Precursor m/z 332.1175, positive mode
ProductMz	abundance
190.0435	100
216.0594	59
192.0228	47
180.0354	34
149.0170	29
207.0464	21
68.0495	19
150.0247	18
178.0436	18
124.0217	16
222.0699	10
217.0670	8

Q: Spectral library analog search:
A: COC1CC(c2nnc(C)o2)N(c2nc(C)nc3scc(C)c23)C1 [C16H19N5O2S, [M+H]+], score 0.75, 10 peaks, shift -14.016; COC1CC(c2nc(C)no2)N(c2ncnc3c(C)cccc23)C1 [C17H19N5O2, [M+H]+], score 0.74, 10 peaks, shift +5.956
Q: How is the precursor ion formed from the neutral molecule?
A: [M+H]+
Q: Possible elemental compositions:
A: C15H17N5O2S (-0.2 ppm), C15H23ClNO3P (-0.6 ppm), C10H20F2N3O5P (-1.9 ppm), C10H17F4N5OS (+3.7 ppm), C8H20ClFN7O2P (+4.1 ppm); 29 CHNOPSFCl formulas within 5 ppm
Q: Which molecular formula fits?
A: C15H17N5O2S
Q: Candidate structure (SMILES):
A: COC1CC(c2nnc(C)o2)N(c2ncnc3sc(C)cc23)C1
Q: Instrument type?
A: Orbitrap ID-X
Q: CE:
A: 60% (normalized)
